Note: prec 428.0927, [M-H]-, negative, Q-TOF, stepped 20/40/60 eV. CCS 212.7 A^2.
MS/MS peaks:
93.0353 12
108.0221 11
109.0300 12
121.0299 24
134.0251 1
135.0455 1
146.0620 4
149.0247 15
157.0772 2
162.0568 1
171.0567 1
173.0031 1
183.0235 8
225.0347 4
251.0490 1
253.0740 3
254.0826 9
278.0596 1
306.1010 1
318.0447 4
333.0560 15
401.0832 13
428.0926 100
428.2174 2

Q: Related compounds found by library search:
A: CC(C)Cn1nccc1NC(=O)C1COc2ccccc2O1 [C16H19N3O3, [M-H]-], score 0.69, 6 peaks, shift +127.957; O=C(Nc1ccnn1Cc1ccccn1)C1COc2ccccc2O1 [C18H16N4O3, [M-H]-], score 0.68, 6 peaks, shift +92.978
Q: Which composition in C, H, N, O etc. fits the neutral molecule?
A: C20H19N3O6S
Q: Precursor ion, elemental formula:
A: C20H18N3O6S-
Q: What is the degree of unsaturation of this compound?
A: 13
Q: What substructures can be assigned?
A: amide; sulfonamide; benzene ring
Q: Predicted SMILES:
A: c1cc(NC(=O)C2COc3ccccc3O2)ccc1S(=O)(=O)Nc1onc(C)c1C
Q: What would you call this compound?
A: N-{4-[(3,4-dimethyl-1,2-oxazol-5-yl)sulfamoyl]phenyl}-2,3-dihydro-1,4-benzodioxine-2-carboxamide
